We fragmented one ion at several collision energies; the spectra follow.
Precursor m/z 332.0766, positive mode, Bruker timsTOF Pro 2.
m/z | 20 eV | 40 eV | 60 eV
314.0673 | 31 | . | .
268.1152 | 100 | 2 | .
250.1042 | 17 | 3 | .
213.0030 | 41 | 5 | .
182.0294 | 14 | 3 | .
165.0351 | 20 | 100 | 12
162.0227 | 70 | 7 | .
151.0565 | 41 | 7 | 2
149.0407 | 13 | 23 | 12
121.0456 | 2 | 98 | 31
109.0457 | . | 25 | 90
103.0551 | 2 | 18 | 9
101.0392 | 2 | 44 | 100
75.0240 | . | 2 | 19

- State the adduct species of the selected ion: [M+H]+
- Assigned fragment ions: 314.0673 C14H14F2NO3S+, 182.0294 C5H9FNO3S+, 103.0551 C5H8FO+, 101.0392 C5H6FO+
- Chemical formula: C14H15F2NO4S
- Give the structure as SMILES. Cc1c(S(=O)(=O)N2CC(F)CC2CO)oc2ccc(F)cc12
